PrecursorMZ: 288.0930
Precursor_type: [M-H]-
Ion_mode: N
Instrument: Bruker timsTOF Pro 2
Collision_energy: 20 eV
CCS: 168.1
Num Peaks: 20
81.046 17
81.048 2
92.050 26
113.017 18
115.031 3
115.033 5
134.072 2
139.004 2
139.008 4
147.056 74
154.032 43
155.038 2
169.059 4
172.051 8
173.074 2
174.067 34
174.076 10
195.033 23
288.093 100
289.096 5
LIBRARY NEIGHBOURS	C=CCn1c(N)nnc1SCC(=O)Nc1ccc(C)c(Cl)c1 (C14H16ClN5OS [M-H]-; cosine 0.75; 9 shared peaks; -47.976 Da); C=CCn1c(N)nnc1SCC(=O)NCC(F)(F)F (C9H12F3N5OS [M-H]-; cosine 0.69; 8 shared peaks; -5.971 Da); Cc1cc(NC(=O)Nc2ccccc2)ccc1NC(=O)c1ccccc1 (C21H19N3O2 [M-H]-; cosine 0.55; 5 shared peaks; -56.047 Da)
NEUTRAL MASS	289.0997
FORMULA	C13H15N5OS
FRAGMENTS	195.033 C7H7N4OS-; 139.008 C4H3N4S-; 92.050 C6H6N-
NAME	2-{[5-amino-4-(prop-2-en-1-yl)-4H-1,2,4-triazol-3-yl]sulfanyl}-N-phenylacetamide
SMILES	C=CCn1c(N)nnc1SCC(=O)Nc1ccccc1
